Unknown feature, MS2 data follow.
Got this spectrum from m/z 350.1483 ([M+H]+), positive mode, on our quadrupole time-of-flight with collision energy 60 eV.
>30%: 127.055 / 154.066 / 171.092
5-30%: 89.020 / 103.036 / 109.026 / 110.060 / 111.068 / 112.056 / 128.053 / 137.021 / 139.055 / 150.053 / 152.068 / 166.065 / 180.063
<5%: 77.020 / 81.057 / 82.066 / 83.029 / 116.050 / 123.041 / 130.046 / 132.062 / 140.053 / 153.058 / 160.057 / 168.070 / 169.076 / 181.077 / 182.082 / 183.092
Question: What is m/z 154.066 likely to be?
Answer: C11H8N+
Question: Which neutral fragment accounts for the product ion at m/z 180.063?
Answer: C11H10N2
Question: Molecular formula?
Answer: C18H18F3N3O
Question: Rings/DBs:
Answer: 10
Question: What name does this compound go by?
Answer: (3S,4S)-1-methyl-N-(3-phenylpyridin-2-yl)-4-(trifluoromethyl)pyrrolidine-3-carboxamide
Question: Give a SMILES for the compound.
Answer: CN1CC(C(=O)Nc2ncccc2-c2ccccc2)C(C(F)(F)F)C1
